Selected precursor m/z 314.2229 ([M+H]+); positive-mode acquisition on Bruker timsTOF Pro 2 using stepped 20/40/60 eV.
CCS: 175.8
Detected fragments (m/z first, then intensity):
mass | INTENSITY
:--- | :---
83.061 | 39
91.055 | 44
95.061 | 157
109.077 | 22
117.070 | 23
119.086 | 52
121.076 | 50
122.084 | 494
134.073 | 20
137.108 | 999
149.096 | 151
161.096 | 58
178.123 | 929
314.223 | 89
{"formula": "C19H27N3O", "groups": "methoxy, tertiary amine, benzene ring, pyrazole", "smiles": "COc1cccc2c1CCN(Cc1c[nH]nc1C(C)(C)C)CC2"}
